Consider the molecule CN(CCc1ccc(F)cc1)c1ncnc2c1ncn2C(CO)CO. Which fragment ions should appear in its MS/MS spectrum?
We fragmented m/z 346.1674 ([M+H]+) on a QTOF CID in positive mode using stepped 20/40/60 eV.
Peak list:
- strong [>30%]: 346.1678, 123.0615, 103.0548
- medium [5-30%]: 272.1304, 150.0778, 148.0622, 134.0590, 77.0389
